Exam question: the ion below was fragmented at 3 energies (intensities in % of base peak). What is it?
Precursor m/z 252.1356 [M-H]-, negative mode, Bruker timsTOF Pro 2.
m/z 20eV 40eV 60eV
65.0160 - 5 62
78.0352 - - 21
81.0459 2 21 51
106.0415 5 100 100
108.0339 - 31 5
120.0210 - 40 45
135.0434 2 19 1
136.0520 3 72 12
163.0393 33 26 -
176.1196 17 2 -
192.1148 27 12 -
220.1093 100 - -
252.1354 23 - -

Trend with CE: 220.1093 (C11H14N3O2-) dominant early, 106.0415 (C5H4N3-) dominant late.
Major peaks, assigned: 220.1093 C11H14N3O2-, 192.1148 C10H14N3O-, 176.1196 C10H14N3-, 136.0520 C6H6N3O-, 108.0339 C5H4N2O-, 106.0415 C5H4N3-, 81.0459 C4H5N2-, 65.0160 C3HN2-. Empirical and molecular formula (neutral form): C12H19N3O3. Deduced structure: COC(=O)C(NC(=O)c1cc(C)n[nH]1)C(C)(C)C. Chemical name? methyl 3,3-dimethyl-2-[(3-methyl-1H-pyrazol-5-yl)formamido]butanoate.
